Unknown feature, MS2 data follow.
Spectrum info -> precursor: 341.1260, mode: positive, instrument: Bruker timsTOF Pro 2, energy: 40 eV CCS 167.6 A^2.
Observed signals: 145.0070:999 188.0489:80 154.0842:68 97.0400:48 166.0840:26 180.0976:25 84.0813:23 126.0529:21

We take [M+H]+, so the intact neutral weighs 341.1260 - 1.0073 = 340.1187 Da.
Formula: C12H19F3N4O2S, +1.9 ppm, RDBE 4 (one of 72 candidates at 10 ppm).
How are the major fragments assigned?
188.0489 C6H10N3O2S+, loss of C6H10F3N
154.0842 C6H11F3N+, loss of C6H9N3O2S
145.0070 C4H5N2O2S+, loss of C8H15F3N2
Substructures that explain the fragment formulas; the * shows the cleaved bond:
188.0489 *CCN(*)S(=O)(=O)c1cnn(C)c1
154.0842 *N(CC(*)(C)C)CC(F)(F)F
145.0070 *S(=O)(=O)c1cnn(C)c1
Taken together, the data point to Cn1cc(S(=O)(=O)N2CCN(CC(F)(F)F)CC2(C)C)cn1 (C12H19F3N4O2S).
